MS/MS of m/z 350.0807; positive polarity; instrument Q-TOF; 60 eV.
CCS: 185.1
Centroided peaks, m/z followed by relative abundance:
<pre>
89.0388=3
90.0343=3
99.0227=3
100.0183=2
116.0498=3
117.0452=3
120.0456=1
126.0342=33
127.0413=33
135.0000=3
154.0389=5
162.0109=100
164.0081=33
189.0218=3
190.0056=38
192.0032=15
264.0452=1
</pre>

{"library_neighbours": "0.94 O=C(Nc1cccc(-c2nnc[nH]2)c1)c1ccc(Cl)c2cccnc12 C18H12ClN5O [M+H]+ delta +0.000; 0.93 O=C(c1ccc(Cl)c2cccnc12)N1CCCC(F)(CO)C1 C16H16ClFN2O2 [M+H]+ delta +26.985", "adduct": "[M+H]+", "formula": "C18H12ClN5O", "fragments": "190.0056 C10H5ClNO+, 162.0109 C9H5ClN+, 127.0413 C9H5N+, 126.0342 C9H4N+, 90.0343 C6H4N+", "rdbe": "15", "groups": "amide, benzene ring, pyridine, aryl chloride", "smiles": "c1cc(NC(=O)c2ccc(Cl)c3cccnc23)ccc1-c1nnc[nH]1"}
